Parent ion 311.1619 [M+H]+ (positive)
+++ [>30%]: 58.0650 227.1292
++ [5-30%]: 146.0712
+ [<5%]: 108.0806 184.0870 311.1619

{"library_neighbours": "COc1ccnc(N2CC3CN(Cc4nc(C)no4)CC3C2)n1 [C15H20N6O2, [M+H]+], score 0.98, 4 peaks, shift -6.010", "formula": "C16H18N6O", "fragments": "227.1292 C13H15N4+, 146.0712 C8H8N3+, 58.0650 C3H8N+", "smiles": "Cc1nnc(CN2CC3CN(c4ccc(C#N)cn4)CC3C2)o1", "instrument": "Orbitrap ID-X", "collision_energy": "NCE 30%"}
